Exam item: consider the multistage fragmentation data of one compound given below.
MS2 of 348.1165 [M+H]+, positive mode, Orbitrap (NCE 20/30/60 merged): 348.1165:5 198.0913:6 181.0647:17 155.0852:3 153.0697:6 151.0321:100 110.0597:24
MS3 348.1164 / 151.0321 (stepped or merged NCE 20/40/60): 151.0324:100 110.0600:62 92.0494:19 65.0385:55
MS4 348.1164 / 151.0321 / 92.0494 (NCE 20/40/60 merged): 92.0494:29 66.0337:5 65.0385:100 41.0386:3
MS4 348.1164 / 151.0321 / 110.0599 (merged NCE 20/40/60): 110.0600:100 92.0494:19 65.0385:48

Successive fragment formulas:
C20H18N3OS+, minus C13H11NO gives C7H7N2S+, minus CHNS gives C6H6N+
What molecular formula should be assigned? C20H17N3OS. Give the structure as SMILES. Cc1ccnc(NC(=S)NC(=O)c2ccc(-c3ccccc3)cc2)c1. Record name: N-[(4-methylpyridin-2-yl)carbamothioyl]biphenyl-4-carboxamide.
